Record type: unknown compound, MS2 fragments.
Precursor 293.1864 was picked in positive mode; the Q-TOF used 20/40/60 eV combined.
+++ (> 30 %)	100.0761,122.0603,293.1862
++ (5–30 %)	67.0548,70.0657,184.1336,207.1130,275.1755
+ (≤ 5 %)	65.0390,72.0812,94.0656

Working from [M+H]+: M = 293.1864 - 1.0073 = 292.1791 Da.
Within 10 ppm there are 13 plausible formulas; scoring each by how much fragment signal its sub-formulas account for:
C9H24N8OS -0.9 ppm, 73%
C16H24N2O3 +1.5 ppm, 100%
C10H25N6O2P +5.0 ppm, 73%
Looks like C16H24N2O3 is the answer: fragments fit, +1.5 ppm, RDBE 6.
Product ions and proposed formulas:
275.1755 C16H23N2O2+, loss of water (H2O)
207.1130 C11H15N2O2+, loss of C5H10O
184.1336 C10H18NO2+, loss of C6H7NO
122.0603 C7H8NO+, loss of C9H17NO2
100.0761 C5H10NO+, loss of C11H15NO2; methylene-morpholinium
70.0657 C4H8N+, loss of C12H17NO3
67.0548 C5H7+, loss of C11H18N2O3
Confirmed: OC1CCCC1C1COCCN1Cc1ncc(C2CC2)o1 (C16H24N2O3).
